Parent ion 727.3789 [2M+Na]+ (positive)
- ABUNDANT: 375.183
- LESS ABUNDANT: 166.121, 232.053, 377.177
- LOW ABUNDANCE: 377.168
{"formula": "C17H28N4O2S", "precursor_ion": "C34H56N8NaO4S2+", "fragments": "166.121 C8H17NNaO+", "smiles": "N(CCOC)(C(=O)Nc1nnc(C2CCCCC2)s1)C1CCCC1", "instrument": "Bruker timsTOF Pro 2", "collision_energy": "stepped 20/40/60 eV", "ccs": "284.4"}
